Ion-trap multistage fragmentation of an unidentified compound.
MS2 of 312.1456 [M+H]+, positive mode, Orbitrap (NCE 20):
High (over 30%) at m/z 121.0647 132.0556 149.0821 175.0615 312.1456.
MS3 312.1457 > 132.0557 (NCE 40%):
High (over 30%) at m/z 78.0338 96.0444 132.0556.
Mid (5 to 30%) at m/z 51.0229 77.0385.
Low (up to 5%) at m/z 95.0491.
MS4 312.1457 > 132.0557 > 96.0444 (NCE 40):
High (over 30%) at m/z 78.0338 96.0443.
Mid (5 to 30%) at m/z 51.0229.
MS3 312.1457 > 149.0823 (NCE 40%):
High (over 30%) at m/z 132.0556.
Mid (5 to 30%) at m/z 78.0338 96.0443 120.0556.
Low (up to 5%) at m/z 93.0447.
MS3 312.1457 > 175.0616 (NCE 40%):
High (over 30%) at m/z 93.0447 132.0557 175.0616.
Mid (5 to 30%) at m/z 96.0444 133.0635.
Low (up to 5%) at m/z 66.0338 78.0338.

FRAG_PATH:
C16H18N5O2+ -(C9H12N2O2)-> C7H6N3+
C16H18N5O2+ -(C9H9NO2)-> C7H9N4+
C16H18N5O2+ -(C8H11NO)-> C8H7N4O+
{"formula": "C16H17N5O2", "smiles": "COc1ccc(CNC(=O)NCc2nnc3ccccn23)cc1", "name": "1-(4-methoxybenzyl)-3-([1,2,4]triazolo[4,3-a]pyridin-3-ylmethyl)urea"}
